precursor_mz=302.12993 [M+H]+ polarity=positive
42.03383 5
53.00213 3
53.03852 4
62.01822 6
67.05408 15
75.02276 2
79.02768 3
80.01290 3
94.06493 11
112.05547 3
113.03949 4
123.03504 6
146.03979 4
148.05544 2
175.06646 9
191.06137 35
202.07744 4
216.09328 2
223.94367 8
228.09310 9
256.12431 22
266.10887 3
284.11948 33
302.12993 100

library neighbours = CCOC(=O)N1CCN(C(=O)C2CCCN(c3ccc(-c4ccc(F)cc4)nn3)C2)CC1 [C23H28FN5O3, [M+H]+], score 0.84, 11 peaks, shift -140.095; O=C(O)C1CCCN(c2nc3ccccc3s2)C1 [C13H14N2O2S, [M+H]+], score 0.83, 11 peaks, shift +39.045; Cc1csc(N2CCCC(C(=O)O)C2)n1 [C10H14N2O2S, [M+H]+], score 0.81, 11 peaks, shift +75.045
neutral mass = 301.1227
candidate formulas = C16H16FN3O2 (0.0 ppm), C9H24N3O4PS (+0.5 ppm), C10H22Cl2FN5 (-3.2 ppm); 17 CHNOPSFCl formulas within 5 ppm
formula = C16H16FN3O2
precursor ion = C16H17FN3O2+
neutral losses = H2O (water) to 284.11948; CH2O2 (formic acid (or H2O + CO)) to 256.12431
smiles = O=C(O)C1CCCN(c2ccc(-c3ccc(F)cc3)nn2)C1
instrument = Orbitrap ID-X, MSn scans merged into one pseudo-MS2
collision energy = merged NCE 20/40/45/60
